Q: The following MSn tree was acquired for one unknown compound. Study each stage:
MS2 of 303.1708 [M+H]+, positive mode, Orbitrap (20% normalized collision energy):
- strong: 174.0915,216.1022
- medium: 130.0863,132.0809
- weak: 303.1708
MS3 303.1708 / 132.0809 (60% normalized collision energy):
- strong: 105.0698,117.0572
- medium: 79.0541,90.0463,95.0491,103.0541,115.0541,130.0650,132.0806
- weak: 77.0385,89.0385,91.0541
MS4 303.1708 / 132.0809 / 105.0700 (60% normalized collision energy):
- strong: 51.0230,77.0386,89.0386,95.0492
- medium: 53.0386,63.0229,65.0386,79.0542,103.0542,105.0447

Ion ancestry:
C17H23N2O3+, minus C8H13NO3 gives C9H10N+, minus CHN gives C8H9+
formula	C17H22N2O3
smiles	CC(=O)N1CCc2ccccc2C1CC(=O)N1CC(C)(O)C1
